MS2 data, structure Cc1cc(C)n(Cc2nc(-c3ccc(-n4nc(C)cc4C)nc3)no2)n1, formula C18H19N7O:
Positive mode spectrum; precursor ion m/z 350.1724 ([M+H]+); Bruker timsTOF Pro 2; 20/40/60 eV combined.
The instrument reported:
103.030 ... 5;
109.077 ... 16 (C6H9N2+);
131.061 ... 2;
142.054 ... 2 (C9H6N2+);
155.061 ... 9 (C10H7N2+);
156.068 ... 13 (C10H8N2+);
158.072 ... 5 (C9H8N3+);
171.078 ... 4;
199.099 ... 49;
214.110 ... 9 (C11H12N5+);
215.096 ... 8;
226.110 ... 5 (C12H12N5+);
242.105 ... 7 (C12H12N5O+);
350.175 ... 100 (C18H20N7O+)
